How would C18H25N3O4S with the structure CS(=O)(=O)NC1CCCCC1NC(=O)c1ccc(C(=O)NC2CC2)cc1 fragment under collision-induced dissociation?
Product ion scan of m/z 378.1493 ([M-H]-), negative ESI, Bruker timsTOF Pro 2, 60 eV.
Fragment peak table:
160.077 7
93.997 100
78.974 46
63.963 2
Ion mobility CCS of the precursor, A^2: 200.1
